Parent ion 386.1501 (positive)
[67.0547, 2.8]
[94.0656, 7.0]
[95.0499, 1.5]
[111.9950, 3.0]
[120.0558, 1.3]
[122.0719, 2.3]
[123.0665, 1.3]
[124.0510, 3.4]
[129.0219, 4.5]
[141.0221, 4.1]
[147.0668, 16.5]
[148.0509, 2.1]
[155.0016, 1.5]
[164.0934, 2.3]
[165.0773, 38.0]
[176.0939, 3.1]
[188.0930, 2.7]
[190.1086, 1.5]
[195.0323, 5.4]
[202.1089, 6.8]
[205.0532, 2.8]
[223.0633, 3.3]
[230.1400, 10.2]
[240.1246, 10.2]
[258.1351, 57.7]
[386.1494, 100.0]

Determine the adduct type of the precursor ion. [M+H]+. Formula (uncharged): C18H20ClN7O. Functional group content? amide, pyridine, piperidine, pyrazole, pyrimidine, aryl chloride. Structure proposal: Cc1nc(N2CCCC(C(=O)Nc3ccc(Cl)cn3)C2)c2cnn(C)c2n1. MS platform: Bruker timsTOF Pro 2. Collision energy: stepped 20/40/60 eV. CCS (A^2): 193.6.
